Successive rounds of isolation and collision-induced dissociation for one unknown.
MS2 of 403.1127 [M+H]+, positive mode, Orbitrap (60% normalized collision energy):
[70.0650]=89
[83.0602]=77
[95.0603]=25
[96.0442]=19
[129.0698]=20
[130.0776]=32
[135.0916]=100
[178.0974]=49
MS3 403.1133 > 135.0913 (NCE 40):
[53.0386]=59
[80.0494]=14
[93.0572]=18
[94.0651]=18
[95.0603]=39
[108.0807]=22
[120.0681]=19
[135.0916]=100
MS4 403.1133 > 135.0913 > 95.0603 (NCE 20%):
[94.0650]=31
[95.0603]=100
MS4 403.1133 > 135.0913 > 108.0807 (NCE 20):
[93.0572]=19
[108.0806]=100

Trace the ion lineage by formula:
C19H24BrN4O+ -(C11H13BrN2O)-> C8H11N2+ -(C3H4)-> C5H7N2+
C19H24BrN4O+ -(C11H13BrN2O)-> C8H11N2+ -(CHN)-> C7H10N+
Suggest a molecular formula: C19H23BrN4O. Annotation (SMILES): Cc1cnn(C2CCN(C(=O)NCC3(c4cccc(Br)c4)CC3)C2)c1.
